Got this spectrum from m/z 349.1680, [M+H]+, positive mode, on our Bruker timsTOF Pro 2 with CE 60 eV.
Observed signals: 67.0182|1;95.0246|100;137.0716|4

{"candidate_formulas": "C17H21FN4O3 (+2.7 ppm), C11H26ClFN4O5 (+9.0 ppm), C14H23ClF2N6 (-9.6 ppm); 58 CHNOPSFCl formulas within 10 ppm", "formula": "C17H21FN4O3", "precursor_ion": "C17H22FN4O3+", "groups": "amide; benzene ring; pyrazole; aryl fluoride", "smiles": "CC(C)n1ccc(C(=O)Nc2ccc(OCC(=O)N(C)C)cc2F)n1", "name": "N-{4-[(dimethylcarbamoyl)methoxy]-2-fluorophenyl}-1-(propan-2-yl)-1H-pyrazole-3-carboxamide"}
